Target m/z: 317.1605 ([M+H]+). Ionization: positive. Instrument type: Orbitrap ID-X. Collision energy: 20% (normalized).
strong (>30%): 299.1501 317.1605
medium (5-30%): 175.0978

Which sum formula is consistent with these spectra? C16H20N4O3. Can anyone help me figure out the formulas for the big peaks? 299.1501 C16H19N4O2+; 175.0978 C9H11N4+. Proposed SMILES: Cn1cnnc1-c1cccc(NC(=O)CC(C)(C)CC(=O)O)c1.
